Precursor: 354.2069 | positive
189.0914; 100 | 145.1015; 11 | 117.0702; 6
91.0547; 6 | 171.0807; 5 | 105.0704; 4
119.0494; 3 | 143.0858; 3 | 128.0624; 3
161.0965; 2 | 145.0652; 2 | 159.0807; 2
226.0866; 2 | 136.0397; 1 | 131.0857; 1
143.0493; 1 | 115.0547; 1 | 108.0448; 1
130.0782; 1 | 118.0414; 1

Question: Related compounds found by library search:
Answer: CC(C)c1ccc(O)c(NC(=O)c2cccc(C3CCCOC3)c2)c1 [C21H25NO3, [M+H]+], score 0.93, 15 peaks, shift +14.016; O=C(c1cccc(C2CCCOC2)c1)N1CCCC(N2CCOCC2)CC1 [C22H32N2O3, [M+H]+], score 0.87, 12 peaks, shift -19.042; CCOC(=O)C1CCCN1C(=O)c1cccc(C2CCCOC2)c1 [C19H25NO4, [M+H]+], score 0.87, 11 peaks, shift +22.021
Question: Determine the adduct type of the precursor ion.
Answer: [M+H]+
Question: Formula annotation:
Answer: C22H27NO3
Question: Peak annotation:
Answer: 189.0914 C12H13O2+, 171.0807 C12H11O+, 145.1015 C11H13+, 119.0494 C8H7O+, 117.0702 C9H9+, 105.0704 C8H9+, 91.0547 C7H7+
Question: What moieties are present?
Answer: amide; phenol; benzene ring
Question: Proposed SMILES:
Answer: CC(C)(C)c1ccc(O)c(NC(=O)c2cccc(C3CCCOC3)c2)c1
Question: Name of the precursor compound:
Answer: N-(5-tert-butyl-2-hydroxyphenyl)-3-(oxan-3-yl)benzamide
Question: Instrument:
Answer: Bruker timsTOF Pro 2
Question: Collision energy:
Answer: 40 eV
Question: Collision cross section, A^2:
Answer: 195.8
